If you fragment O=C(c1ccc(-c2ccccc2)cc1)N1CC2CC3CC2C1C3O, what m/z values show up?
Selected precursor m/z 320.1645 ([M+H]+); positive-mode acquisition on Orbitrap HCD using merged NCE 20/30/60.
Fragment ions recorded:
tall [> 30 %] | 181.0647 [C13H9O+], 153.0695 [C12H9+]
medium [5–30 %] | 320.1645 [C21H22NO2+], 152.0618 [C12H8+], 302.1541 [C21H20NO+]
short [≤ 5 %] | 171.0803
